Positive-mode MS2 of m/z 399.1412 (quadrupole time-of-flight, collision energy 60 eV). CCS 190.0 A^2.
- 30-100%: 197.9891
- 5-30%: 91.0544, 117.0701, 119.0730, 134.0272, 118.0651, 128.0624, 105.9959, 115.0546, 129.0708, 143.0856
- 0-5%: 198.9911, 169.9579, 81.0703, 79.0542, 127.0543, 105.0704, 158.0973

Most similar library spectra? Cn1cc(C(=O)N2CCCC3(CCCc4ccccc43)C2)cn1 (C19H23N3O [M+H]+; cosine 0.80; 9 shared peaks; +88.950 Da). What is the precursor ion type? [M+H]+. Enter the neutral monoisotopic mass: 398.1334. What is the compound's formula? C18H26N2O4S2. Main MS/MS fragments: 197.9891 C4H8NO4S2+; 117.0701 C9H9+; 91.0544 C7H7+. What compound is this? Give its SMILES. O=S1(=O)CCN(S(=O)(=O)N2CC3(CCCCC3)C2c2ccccc2)CC1.
